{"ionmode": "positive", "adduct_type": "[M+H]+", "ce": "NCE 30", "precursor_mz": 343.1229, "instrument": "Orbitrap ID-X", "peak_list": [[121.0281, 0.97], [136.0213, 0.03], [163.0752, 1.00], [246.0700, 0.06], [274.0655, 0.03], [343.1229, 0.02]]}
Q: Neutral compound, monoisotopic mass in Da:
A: 342.1150
Q: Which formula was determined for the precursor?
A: C17H19N4O2S+
Q: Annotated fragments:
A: 163.0752 C10H11O2+, 121.0281 C7H5O2+
Q: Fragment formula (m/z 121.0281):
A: C7H5O2+
Q: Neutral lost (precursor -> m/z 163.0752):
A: C7H8N4S
Q: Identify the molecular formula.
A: C17H18N4O2S
Q: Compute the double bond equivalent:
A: 11
Q: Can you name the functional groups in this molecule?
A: amide, benzene ring, thiophene
Q: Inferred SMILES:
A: O(c1ccc(C(=O)NCc2cn(-c3ccsc3)nn2)cc1)C(C)C
